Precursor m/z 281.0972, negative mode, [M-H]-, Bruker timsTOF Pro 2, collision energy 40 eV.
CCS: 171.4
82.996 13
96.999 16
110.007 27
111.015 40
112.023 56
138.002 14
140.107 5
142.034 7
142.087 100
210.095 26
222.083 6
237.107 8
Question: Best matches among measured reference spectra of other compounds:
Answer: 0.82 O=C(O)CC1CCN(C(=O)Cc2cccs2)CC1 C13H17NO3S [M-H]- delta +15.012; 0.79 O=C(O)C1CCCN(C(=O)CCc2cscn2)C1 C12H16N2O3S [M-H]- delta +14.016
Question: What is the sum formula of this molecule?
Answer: C13H18N2O3S
Question: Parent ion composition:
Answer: C13H17N2O3S-
Question: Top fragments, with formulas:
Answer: 210.095 C11H16NOS-, 142.087 C7H12NO2-, 112.023 C5H6NS-, 111.015 C5H5NS-, 110.007 C5H4NS-
Question: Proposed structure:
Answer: CC1CN(C(=O)CCc2cscn2)CCC1C(=O)O
